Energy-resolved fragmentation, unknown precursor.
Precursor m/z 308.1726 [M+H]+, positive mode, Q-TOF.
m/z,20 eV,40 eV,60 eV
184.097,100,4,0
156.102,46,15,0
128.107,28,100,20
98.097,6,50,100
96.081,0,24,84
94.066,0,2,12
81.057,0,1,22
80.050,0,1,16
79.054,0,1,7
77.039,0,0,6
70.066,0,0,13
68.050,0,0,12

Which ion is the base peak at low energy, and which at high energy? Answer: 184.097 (C9H14NO3+) and 98.097 (C6H12N+), respectively.
Which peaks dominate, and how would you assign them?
184.097 C9H14NO3+, 156.102 C8H14NO2+, 128.107 C7H14NO+, 98.097 C6H12N+, 96.081 C6H10N+, 94.066 C6H8N+, 81.057 C5H7N+, 80.050 C5H6N+
Anyone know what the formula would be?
C14H21N5O3
What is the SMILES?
COC1CCCCN(CC(=O)N2CCn3ncnc3C2)C1=O
